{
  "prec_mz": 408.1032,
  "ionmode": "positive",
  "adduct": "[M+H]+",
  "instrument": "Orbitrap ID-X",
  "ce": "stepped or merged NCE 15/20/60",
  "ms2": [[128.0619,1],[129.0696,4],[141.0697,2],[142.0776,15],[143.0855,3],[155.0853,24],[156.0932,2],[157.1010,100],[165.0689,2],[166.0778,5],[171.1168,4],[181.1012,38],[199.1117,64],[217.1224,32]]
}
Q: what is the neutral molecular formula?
C20H22ClNO4S
Name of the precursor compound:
terutroban
Predicted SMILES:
c1(C)ccc2c(c1CCC(=O)O)CCC(NS(=O)(=O)c1ccc(Cl)cc1)C2
